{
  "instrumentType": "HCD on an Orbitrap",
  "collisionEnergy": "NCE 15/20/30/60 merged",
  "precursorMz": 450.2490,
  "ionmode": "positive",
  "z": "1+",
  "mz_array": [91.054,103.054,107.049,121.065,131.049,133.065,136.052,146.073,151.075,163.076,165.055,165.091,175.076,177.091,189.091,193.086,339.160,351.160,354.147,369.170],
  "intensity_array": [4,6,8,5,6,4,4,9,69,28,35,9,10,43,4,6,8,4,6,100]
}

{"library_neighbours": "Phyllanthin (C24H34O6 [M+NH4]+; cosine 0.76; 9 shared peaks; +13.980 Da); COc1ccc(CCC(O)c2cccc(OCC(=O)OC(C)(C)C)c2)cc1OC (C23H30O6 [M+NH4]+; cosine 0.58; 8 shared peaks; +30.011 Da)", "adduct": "[M+NH4]+", "formula": "C24H32O7", "diagnostic_ions": "107.049 = hydroxybenzyl", "np_class": "Shikimates and Phenylpropanoids / Lignans / Dibenzylbutane lignans", "groups": "methoxy, benzene ring", "smiles": "COCC(Cc1ccc(OC)c(OC)c1)C(COC)Cc1cc(OC)c2c(c1)OCO2", "name": "Niranthin", "main_family": "Phyllanthaceae"}
